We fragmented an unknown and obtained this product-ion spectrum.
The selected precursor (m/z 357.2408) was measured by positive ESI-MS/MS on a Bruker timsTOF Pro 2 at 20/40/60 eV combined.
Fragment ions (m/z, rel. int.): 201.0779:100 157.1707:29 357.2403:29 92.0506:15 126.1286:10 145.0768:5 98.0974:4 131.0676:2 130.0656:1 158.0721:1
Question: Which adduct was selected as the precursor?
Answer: [M+H]+
Question: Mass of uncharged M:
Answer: 356.2325
Question: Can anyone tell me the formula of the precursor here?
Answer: C19H29N6O+
Question: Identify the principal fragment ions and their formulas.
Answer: 201.0779 C10H9N4O+; 157.1707 C9H21N2+; 126.1286 C8H16N+; 98.0974 C6H12N+; 92.0506 C6H6N+
Question: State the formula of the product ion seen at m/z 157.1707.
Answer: C9H21N2+
Question: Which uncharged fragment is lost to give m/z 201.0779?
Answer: C9H20N2
Question: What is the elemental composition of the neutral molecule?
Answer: C19H28N6O
Question: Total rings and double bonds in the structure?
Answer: 9
Question: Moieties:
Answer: tertiary amine; urea; pyridine; piperidine; pyrazole
Question: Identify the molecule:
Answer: 1-methyl-1-[2-(1-methylpiperidin-2-yl)ethyl]-3-[1-(4-methylpyridin-2-yl)-1H-pyrazol-5-yl]urea
Question: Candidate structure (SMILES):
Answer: Cc1ccnc(-n2nccc2NC(=O)N(C)CCC2CCCCN2C)c1
